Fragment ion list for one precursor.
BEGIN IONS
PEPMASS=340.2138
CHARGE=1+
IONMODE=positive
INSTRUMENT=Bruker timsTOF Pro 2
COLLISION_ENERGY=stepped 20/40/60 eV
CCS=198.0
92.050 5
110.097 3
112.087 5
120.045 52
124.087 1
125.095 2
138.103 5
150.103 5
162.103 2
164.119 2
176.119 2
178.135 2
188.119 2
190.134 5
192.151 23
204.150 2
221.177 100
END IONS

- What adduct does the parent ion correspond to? [M+H]+
- Give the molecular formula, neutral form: C19H25N5O
- Structure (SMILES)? CC(C)c1n[nH]c(C2CN(C(=O)Cc3ccncc3)CC2C2CC2)n1
